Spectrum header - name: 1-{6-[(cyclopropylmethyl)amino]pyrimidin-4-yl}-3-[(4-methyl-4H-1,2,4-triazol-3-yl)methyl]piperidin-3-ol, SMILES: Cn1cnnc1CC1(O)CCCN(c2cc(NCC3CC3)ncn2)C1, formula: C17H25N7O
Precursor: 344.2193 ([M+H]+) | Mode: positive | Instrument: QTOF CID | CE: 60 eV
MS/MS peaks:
96.0809;12 [C6H10N+]
121.0760;22 [C7H9N2+]
123.0667;73 [C5H7N4+]
136.0743;12
137.0824;18 [C6H9N4+]
148.0875;17 [C8H10N3+]
150.1027;12 [C8H12N3+]
162.1034;15 [C9H12N3+]
165.0774;22 [C7H9N4O+]
166.0974;17 [C8H12N3O+]
175.0976;12 [C9H11N4+]
177.1131;59 [C9H13N4+]
189.1133;18 [C10H13N4+]
191.1288;15 [C10H15N4+]
193.1093;100 [C9H13N4O+]
205.1088;24 [C10H13N4O+]
219.1244;35 [C11H15N4O+]
243.1601;12 [C14H19N4+]
247.1562;49 [C13H19N4O+]
CCS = 184.2
